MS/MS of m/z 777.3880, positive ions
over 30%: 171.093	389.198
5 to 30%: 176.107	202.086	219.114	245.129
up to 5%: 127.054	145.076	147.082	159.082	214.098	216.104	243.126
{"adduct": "[2M+H]+", "neutral_mass": "388.1899", "formula": "C23H24N4O2", "precursor_ion": "C46H49N8O4+", "groups": "phenol; urea; benzene ring; pyrazole", "smiles": "CC(NC(=O)N1CC=C(c2ccc(O)cc2)CC1)c1ccc(-n2cccn2)cc1", "instrument": "Bruker timsTOF Pro 2", "collision_energy": "40 eV", "ccs": "277.2"}
